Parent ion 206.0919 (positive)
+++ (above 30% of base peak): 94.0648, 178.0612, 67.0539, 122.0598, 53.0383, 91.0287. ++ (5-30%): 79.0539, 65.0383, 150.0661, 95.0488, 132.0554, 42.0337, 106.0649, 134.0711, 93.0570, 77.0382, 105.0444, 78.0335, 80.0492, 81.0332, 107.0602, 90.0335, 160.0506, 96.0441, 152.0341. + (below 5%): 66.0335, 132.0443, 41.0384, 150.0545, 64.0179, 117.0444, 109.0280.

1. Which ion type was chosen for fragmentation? [M+H]+
2. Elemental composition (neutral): C10H11N3O2
3. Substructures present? carboxylic acid; pyridine; pyrazole
4. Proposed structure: CCn1ncc2c(C(=O)O)cc(C)nc21
5. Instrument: Orbitrap ID-X
6. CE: 60% (normalized)
